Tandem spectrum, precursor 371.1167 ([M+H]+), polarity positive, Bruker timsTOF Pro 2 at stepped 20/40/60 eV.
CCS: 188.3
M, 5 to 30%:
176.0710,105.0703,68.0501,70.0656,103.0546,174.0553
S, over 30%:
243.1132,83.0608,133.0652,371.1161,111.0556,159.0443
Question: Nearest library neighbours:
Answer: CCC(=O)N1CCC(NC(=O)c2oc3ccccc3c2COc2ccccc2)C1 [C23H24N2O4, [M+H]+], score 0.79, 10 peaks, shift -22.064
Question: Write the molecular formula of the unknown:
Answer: C20H19ClN2O3
Question: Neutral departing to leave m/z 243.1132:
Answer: C6H5ClO
Question: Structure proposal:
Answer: O=C(NC1CCNC1)c1oc2ccccc2c1COc1ccccc1Cl
Question: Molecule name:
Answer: 3-[(2-chlorophenoxy)methyl]-N-(pyrrolidin-3-yl)-1-benzofuran-2-carboxamide
